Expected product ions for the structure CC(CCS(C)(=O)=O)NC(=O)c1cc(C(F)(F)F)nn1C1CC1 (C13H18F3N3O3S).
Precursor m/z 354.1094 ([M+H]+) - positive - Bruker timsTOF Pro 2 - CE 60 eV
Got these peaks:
strong, above 30% of base peak: 81.0011	163.0117
medium, 5-30%: 87.0046	114.9991	127.0356	128.0312	143.0056	147.0169	149.0324	155.0420	162.0275	175.0482	177.0269	203.0431
weak, below 5%: 62.9906	99.0352	101.0201	105.0450	129.0264	142.0213
Collision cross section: 174.2
